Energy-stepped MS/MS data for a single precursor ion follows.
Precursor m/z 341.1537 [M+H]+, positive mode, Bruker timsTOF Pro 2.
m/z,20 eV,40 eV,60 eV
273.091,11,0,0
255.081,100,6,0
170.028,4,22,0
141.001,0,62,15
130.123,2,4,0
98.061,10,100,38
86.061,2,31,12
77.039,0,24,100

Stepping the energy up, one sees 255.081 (C11H15N2O3S+) lose its lead to 77.039 (C6H5+).
1. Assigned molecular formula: C16H24N2O4S
2. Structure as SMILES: CCC1(C)COCCN1C(=O)CCNS(=O)(=O)c1ccccc1
3. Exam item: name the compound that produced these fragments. N-[3-(3-ethyl-3-methylmorpholin-4-yl)-3-oxopropyl]benzenesulfonamide
